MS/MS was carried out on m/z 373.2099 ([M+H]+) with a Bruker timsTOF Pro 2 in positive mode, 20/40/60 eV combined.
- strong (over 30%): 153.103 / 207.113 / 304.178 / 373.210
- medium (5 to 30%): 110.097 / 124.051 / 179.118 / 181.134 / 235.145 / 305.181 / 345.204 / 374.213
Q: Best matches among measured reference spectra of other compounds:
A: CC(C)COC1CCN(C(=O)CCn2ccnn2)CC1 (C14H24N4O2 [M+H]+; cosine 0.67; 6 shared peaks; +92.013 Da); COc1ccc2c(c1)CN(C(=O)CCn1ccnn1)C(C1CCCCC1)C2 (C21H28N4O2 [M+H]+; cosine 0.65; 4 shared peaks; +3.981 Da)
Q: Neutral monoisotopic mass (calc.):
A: 372.2022
Q: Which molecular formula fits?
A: C17H24N8O2
Q: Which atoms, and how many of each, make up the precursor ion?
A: C17H25N8O2+
Q: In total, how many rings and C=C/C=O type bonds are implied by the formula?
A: 10
Q: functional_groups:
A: amide; piperidine; pyrrolidine
Q: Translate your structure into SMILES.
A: O=C(CCn1ccnn1)N1CC2CCCN(C(=O)CCn3ccnn3)C2C1
